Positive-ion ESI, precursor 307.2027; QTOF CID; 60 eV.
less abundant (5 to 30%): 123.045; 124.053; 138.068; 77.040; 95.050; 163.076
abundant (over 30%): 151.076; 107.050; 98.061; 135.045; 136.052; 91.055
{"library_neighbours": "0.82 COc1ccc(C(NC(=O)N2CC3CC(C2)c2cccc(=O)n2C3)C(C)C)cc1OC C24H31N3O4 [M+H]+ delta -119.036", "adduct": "[M+H]+", "formula": "C17H26N2O3", "name": "N-[2-(3,4-dimethoxyphenyl)-2-methylpropyl]pyrrolidine-1-carboxamide", "smiles": "COc1ccc(C(C)(C)CNC(=O)N2CCCC2)cc1OC"}
